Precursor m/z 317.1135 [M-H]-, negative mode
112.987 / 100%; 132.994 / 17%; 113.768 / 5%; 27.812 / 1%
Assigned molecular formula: C14H20F2N2O2S. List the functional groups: amide; alcohol; tertiary amine; piperidine; thiophene. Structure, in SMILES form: CN1CCC(CCO)(NC(=O)c2ccsc2C(F)F)CC1. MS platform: Bruker timsTOF Pro 2. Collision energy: 60 eV. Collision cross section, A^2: 190.4.
